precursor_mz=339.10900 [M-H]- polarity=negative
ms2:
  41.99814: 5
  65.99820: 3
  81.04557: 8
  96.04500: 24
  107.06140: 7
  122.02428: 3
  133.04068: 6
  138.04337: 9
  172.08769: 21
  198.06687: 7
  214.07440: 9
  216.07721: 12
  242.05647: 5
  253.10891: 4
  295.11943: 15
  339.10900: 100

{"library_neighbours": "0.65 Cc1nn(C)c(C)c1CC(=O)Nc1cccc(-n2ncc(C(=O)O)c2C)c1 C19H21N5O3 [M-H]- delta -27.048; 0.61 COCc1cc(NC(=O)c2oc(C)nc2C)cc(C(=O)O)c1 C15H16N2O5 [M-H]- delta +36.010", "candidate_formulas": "C12H17ClN8O2 (-0.1 ppm), C12H25ClN4OS2 (+1.3 ppm), C17H16N4O4 (-2.6 ppm), C16H19F2N2O2P (+3.1 ppm), C10H21N4O7P (+4.4 ppm); 37 CHNOPSFCl formulas within 5 ppm", "formula": "C17H16N4O4", "groups": "carboxylic acid, amide, benzene ring, pyrazole", "smiles": "Cc1noc(C)c1C(=O)Nc1cccc(-n2ncc(C(=O)O)c2C)c1", "instrument": "Orbitrap ID-X", "collision_energy": "NCE 20/30/45/60 merged"}
